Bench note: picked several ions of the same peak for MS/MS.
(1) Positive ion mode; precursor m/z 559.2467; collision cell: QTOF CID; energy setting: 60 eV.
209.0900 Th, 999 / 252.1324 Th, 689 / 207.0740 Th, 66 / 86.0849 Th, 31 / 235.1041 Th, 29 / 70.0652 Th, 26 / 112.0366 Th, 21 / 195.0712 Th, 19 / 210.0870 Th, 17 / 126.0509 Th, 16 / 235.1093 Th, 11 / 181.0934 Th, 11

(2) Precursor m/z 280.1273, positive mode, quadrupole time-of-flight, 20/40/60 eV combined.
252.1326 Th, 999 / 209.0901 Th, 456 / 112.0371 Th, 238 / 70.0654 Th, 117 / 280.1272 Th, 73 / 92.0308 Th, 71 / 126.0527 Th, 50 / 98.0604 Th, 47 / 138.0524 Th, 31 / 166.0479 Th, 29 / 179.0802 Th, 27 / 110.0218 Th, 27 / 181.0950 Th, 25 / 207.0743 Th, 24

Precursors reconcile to 279.1197 from 559.2467 as [2M+H]+, 279.1200 from 280.1273 as [M+H]+.
FORMULA	C11H16F3N3O2
FRAGMENTS	from the [2M+H]+ precursor, 252.1324 C10H17F3N3O+, 209.0900 C8H12F3N2O+, 207.0740 C8H10F3N2O+, 86.0849 C4H10N2+
SMILES	CC1C(=O)NCCN1C1CCN(CC(F)(F)F)C1=O
